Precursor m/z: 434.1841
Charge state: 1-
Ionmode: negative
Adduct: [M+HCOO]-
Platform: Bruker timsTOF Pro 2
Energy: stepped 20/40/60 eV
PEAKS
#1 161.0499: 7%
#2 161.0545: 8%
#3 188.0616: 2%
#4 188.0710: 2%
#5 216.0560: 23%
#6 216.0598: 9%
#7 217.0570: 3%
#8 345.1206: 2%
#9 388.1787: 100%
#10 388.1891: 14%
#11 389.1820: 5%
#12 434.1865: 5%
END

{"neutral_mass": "389.1863", "precursor_ion": "C20H25FN5O5-", "fragments": "388.1787 C19H23FN5O3-; 216.0598 C11H7FN3O-", "neutral_losses": "CH2O2 (formic acid from the adduct) to 388.1787", "formula": "C19H24FN5O3", "rdbe": "10", "groups": "amide, urea, benzene ring, imidazole, aryl fluoride", "smiles": "CN(C)C(=O)C1CCC(CNC(=O)NCc2ccc(-n3ccnc3)c(F)c2)O1"}
